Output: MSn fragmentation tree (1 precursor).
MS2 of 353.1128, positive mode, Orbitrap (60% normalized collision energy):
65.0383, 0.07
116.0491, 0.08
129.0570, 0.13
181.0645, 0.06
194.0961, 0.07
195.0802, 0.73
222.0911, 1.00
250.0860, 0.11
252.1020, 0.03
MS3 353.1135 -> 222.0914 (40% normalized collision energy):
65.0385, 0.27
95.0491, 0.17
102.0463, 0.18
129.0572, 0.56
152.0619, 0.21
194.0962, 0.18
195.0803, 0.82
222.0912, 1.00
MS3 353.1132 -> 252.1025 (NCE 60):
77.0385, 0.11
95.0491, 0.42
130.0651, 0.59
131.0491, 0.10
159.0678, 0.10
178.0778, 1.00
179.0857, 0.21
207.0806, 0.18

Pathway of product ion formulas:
C19H17N2O5+ -(C4H5NO4)-> C15H12NO+
C19H17N2O5+ -(C3H3NO3)-> C16H14NO2+
1. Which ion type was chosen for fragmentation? [M+H]+
2. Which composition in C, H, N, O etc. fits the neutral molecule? C19H16N2O5
3. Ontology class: Carboxylic acids and derivatives / Amino acids, peptides, and analogues
4. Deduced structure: Cc1nc(C(=O)NCC(=O)O)c(O)c2ccc(Oc3ccccc3)cc12
5. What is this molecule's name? Roxadustat
